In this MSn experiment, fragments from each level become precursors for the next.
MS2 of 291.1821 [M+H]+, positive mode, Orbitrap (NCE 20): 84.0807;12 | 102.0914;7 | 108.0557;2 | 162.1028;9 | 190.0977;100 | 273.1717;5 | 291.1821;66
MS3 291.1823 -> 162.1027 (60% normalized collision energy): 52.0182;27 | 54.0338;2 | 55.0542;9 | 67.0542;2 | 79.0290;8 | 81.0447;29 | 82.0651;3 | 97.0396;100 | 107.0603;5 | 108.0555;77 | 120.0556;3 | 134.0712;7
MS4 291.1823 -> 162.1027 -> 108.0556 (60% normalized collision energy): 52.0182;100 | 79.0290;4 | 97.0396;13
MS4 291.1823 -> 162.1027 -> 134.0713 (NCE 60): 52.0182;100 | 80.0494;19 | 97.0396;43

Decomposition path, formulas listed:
C15H23N4O2+ -(C6H11NO2)-> C9H12N3+ -(C4H6)-> C5H6N3+
C15H23N4O2+ -(C6H11NO2)-> C9H12N3+ -(C2H4)-> C7H8N3+
{"formula": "C15H22N4O2", "smiles": "O=C(C1CCN(c2cnccn2)CC1)N1CCCC1CO"}
